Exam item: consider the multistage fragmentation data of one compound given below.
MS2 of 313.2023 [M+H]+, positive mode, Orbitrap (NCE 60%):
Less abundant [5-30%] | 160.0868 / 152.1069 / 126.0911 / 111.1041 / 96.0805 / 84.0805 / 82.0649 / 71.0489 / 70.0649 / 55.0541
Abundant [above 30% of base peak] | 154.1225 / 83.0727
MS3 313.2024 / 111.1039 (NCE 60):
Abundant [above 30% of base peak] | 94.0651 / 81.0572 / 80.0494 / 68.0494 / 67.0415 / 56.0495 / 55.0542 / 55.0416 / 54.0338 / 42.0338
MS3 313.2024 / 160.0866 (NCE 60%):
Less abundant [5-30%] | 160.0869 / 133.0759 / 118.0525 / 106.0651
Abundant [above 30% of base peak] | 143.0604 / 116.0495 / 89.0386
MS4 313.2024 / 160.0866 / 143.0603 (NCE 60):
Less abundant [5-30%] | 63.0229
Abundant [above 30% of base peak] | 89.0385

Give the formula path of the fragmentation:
C18H25N4O+, minus C11H12N3O gives C7H13N+
C18H25N4O+, minus C9H15NO gives C9H10N3+, minus H3N gives C9H7N2+
Formula	C18H24N4O
Smiles	Cc1ccc2ncnc(NC3CCN(C4CCOC4)CC3)c2c1
Name	6-methyl-N-[1-(oxolan-3-yl)piperidin-4-yl]quinazolin-4-amine
